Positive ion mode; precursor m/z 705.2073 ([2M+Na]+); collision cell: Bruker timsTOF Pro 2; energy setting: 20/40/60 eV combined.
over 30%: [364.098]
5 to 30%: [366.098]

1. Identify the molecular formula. C19H19NO3S
2. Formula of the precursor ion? C38H38N2NaO6S2+
3. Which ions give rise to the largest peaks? 364.098 C19H19NNaO3S+
